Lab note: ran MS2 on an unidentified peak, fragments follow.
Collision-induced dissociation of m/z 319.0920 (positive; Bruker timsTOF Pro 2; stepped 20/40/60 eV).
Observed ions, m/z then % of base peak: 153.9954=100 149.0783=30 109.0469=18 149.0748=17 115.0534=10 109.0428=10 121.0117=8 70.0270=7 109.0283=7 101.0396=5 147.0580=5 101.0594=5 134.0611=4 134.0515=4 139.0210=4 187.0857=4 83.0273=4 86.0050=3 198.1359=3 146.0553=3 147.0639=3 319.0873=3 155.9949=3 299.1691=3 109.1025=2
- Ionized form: [M+H]+
- Give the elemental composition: C16H15FN2O2S
- What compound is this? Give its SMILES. NC(=O)c1csc(C(=O)NC(c2ccc(F)cc2)C2CC2)c1
